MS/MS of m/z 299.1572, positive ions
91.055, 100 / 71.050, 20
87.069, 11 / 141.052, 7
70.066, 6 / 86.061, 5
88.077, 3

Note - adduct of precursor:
[M+H]+
Elemental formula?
C15H20F2N2O2
Which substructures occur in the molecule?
urea; benzene ring
Which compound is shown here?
rac-1-(2,2-difluoro-1-phenylethyl)-3-[(1R,2S)-2-ethoxy-2-methylcyclopropyl]urea
Give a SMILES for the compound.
CCOC1(C)CC1NC(=O)NC(c1ccccc1)C(F)F
Instrument:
Bruker timsTOF Pro 2
Energy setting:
60 eV
